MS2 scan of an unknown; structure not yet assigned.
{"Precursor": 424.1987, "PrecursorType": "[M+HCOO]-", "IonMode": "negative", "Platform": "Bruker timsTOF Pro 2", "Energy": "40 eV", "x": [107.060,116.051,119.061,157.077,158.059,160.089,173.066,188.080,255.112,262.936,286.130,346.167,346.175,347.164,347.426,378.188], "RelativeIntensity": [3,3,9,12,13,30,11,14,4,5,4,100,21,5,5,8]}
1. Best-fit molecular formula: C21H25N5O2
2. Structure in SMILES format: COCCn1cc2c(n1)C(NC(=O)c1cnn(Cc3ccccc3)c1)CCC2
